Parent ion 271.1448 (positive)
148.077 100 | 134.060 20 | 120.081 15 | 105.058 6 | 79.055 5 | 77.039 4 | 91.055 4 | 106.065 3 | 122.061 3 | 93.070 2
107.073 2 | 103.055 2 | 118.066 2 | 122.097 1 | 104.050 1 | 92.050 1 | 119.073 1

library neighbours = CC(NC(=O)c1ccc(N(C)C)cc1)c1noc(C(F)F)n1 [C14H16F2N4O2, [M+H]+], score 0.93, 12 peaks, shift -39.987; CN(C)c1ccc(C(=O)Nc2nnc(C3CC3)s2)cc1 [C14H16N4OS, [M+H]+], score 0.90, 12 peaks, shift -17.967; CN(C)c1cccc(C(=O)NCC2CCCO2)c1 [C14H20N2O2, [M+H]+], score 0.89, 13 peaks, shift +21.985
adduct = [M+H]+
neutral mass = 270.1368
candidate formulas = C16H18N2O2 (+2.6 ppm), C8H22N4O4S (+5.0 ppm), C11H24FO4P (-7.8 ppm); 19 CHNOPSFCl formulas within 10 ppm
formula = C16H18N2O2
fragments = 148.077 C9H10NO+, 134.060 C8H8NO+, 120.081 C8H10N+, 106.065 C7H8N+, 105.058 C7H7N+, 91.055 C7H7+, 79.055 C6H7+, 77.039 C6H5+
diagnostic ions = 77.039 = phenyl
groups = amide; methoxy; aniline nitrogen; benzene ring
smiles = COc1ccc(NC(=O)c2ccc(N(C)C)cc2)cc1
name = 4-(dimethylamino)-N-(4-methoxyphenyl)benzamide
instrument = Bruker timsTOF Pro 2
collision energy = 40 eV
ccs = 165.1
